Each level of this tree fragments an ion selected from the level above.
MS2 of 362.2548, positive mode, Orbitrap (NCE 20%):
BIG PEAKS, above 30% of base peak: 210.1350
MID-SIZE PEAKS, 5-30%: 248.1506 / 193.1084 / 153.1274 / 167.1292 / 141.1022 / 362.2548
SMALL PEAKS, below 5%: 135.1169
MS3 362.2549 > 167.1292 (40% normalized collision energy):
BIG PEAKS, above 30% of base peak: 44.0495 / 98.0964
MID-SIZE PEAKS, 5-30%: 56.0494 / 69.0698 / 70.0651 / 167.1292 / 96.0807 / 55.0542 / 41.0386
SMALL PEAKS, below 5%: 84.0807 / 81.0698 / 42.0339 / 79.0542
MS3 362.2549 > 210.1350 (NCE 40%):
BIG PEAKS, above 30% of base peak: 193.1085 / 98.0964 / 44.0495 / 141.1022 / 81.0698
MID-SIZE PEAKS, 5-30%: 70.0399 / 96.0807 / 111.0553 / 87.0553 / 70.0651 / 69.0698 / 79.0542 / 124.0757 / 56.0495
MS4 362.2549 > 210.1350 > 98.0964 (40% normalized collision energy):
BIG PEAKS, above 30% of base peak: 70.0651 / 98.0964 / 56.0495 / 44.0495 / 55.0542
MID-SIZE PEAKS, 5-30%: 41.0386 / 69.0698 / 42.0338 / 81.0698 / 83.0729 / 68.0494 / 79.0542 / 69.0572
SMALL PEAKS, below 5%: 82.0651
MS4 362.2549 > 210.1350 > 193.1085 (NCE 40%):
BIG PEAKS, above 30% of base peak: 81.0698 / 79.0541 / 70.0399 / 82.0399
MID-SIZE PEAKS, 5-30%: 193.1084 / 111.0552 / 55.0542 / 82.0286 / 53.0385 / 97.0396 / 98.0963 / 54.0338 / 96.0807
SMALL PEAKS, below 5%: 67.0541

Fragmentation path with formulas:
C19H32N5O2+ -(C11H17NO2)-> C8H15N4+
C19H32N5O2+ -(C10H16O)-> C9H16N5O+ -(C3H4N4O)-> C6H12N+
C19H32N5O2+ -(C10H16O)-> C9H16N5O+ -(H3N)-> C9H13N4O+
Adduct: [M+H]+
Formula: C19H31N5O2
Smiles: n1nccn1CC1CCCN(C(=O)NC2CCOC3(CCCCC3)C2)C1
Name: N-{1-oxaspiro[5.5]undecan-4-yl}-3-[(1H-1,2,3-triazol-1-yl)methyl]piperidine-1-carboxamide
